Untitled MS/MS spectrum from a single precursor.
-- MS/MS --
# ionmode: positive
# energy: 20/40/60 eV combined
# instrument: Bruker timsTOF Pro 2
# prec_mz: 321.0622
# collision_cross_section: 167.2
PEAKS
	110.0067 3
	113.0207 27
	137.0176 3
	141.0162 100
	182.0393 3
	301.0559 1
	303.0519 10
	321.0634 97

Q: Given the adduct [M+H]+, what is the neutral mass? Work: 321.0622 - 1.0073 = 320.0549 Da.
Formula: C14H10F2N4OS, +1.8 ppm, RDBE 11 (one of 85 candidates at 10 ppm).
Fragment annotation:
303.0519 C14H9F2N4S+, loss of water (H2O)
113.0207 C6H3F2+, loss of C8H8N4OS
Formula C14H10F2N4OS - structure c1cc(C(=O)Nc2nc(-c3cccs3)nn2C)c(F)cc1F.
